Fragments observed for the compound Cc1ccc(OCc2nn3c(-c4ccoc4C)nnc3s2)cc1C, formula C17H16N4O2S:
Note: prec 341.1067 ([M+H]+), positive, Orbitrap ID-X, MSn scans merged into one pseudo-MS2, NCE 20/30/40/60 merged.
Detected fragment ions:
Major [> 30 %]: [341.106 [C17H17N4O2S+] 220.041 [C9H8N4OS+] 180.022 108.044]
Moderate [5–30 %]: [193.030 160.076 122.047 121.039]
